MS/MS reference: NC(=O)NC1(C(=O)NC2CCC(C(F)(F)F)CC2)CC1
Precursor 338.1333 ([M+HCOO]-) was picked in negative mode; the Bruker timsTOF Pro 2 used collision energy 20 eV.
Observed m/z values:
m/z (Th)	rel_int	annotation
229.116	8	C11H15F2N2O-
249.122	100	C11H16F3N2O-
275.101	5	C12H14F3N2O2-
292.128	56	C12H17F3N3O2-
338.133	3
CCS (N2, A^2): 174.2
